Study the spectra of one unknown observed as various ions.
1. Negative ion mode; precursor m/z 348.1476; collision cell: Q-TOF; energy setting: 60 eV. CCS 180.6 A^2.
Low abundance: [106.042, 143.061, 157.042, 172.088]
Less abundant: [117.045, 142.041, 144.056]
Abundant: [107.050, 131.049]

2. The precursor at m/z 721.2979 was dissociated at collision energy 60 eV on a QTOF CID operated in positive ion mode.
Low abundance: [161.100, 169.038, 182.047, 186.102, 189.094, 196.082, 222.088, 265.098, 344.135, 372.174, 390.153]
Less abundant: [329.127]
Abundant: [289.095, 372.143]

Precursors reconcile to 349.1549 from 348.1476 as [M-H]-, 349.1543 from 721.2979 as [2M+Na]+.
1. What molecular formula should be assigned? C19H19N5O2
2. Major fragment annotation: from the [2M+Na]+ precursor, 372.143 C19H19N5NaO2+; 182.047 C9H4N5+
3. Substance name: N-[2-(1-cyclopropyl-1H-1,2,3,4-tetrazol-5-yl)phenyl]-2-(2-methylphenoxy)acetamide
4. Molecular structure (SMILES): N(C(=O)COc1ccccc1C)c1ccccc1-c1nnnn1C1CC1
